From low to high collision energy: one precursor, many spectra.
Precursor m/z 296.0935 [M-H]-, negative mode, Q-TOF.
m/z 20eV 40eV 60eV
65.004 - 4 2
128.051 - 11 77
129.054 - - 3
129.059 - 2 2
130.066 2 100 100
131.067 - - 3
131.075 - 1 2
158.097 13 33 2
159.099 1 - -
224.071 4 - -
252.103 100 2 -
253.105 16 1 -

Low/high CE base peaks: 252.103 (C16H14NO2-) / 130.066 (C9H8N-).
FRAGMENTS: 252.103 C16H14NO2-, 158.097 C11H12N-, 130.066 C9H8N-, 128.051 C9H6N-
FORMULA: C17H15NO4
SMILES: c12ccccc1N(C(=O)c1cc(C(=O)O)co1)CC21CCC1
